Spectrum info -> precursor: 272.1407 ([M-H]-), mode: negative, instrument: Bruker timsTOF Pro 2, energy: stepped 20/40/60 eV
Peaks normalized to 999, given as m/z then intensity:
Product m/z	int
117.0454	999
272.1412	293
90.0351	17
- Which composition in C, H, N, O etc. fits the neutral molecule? C15H19N3O2
- What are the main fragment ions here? 117.0454 C7H5N2-
- Structural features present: amide, nitrile, benzene ring
- Please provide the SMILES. CC(NC(=O)C(=O)Nc1ccc(C#N)cc1)C(C)(C)C
